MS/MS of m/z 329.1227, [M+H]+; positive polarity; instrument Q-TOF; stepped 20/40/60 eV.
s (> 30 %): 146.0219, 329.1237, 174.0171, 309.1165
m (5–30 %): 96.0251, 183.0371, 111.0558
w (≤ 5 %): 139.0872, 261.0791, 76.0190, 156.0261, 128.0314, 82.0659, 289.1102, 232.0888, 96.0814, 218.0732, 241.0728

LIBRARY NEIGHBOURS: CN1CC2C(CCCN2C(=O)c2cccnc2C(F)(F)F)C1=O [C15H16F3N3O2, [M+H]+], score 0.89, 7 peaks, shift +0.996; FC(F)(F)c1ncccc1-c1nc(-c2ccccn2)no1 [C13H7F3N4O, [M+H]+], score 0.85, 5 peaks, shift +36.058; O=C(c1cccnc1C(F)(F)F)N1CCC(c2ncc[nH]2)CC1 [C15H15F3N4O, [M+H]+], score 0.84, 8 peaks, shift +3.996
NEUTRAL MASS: 328.1147
FORMULA: C14H15F3N4O2
FRAGMENTS: 309.1165 C14H15F2N4O2+; 261.0791 C12H10FN4O2+; 174.0171 C7H3F3NO+; 146.0219 C6H3F3N+; 111.0558 C5H7N2O+
GROUPS: amide, urea, pyridine, piperidine, trifluoromethyl
SMILES: c1ccnc(C(F)(F)F)c1C(=O)N1CCC2C(C1)NC(=O)N2C
